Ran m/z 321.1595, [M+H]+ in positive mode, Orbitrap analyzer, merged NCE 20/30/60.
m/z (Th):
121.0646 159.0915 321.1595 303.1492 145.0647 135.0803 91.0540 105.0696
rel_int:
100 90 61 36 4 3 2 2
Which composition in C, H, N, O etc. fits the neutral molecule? C20H20N2O2. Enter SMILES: COc1ccc(CCC(=O)Nc2cccc3ccc(C)nc23)cc1.
